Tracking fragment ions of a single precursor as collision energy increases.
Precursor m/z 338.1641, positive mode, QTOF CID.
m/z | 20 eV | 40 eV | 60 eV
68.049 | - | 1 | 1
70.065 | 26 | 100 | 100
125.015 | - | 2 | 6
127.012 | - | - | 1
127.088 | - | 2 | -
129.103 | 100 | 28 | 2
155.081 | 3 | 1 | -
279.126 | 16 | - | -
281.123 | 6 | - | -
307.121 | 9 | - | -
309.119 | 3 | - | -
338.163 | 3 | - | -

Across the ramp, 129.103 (C6H13N2O+) is the base peak at the low end and 70.065 (C4H8N+) at the high end.
ADDUCT: [M+H]+
FORMULA: C17H24ClN3O2
SMILES: CNC(=O)C1CCCN1C(=O)NCC(C)(C)c1cccc(Cl)c1
